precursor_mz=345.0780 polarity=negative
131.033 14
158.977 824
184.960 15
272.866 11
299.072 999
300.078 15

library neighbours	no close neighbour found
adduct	[M+HCOO]-
formula	C14H18Cl2N2O
fragments	299.072 C14H17Cl2N2O-, 158.977 C7H5Cl2-
neutral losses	CH2O2 (formic acid from the adduct) to 299.072
smiles	CC1(NC(=O)Cc2cc(Cl)cc(Cl)c2)CCNCC1
instrument	Bruker timsTOF Pro 2
collision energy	20/40/60 eV combined
ccs	179.1
